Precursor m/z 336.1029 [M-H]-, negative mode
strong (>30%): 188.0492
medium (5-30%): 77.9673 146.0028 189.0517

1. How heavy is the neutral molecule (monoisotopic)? 337.1096
2. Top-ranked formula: C15H19N3O4S
3. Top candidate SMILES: O=S(=O)(NCc1ccc(CC(=O)O)cc1)c1cn(C(C)C)cn1
4. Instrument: Bruker timsTOF Pro 2
5. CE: stepped 20/40/60 eV
6. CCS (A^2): 170.4
